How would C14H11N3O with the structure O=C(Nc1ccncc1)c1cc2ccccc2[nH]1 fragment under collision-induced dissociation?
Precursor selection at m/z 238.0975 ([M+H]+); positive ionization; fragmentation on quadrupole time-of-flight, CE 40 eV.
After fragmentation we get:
78.034 5 C5H4N+,
89.039 14,
95.061 100 C5H7N2+,
116.050 13 C8H6N+,
121.041 4 C6H5N2O+,
144.045 21 C9H6NO+
CCS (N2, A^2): 158.0
